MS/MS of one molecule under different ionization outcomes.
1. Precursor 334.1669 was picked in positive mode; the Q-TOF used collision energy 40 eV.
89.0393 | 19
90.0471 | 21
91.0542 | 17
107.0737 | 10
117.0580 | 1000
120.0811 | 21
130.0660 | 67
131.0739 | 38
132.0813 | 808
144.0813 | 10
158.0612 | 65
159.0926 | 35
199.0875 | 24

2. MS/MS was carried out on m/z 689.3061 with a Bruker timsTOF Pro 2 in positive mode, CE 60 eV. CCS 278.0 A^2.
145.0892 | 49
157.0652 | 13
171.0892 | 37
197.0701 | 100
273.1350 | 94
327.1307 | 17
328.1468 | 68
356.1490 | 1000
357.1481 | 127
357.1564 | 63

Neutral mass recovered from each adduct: 333.1596 from 334.1669 as [M+H]+, 333.1584 from 689.3061 as [2M+Na]+.
1. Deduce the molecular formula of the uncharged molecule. C19H19N5O
2. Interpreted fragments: from the [2M+Na]+ precursor, 356.1490 C19H19N5NaO+; 171.0892 C9H12N2Na+
3. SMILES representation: Cc1cccc(-n2cc(C(=O)NCC3(c4ccccn4)CC3)nn2)c1
4. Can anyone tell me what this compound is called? 1-(3-methylphenyl)-N-{[1-(pyridin-2-yl)cyclopropyl]methyl}-1H-1,2,3-triazole-4-carboxamide
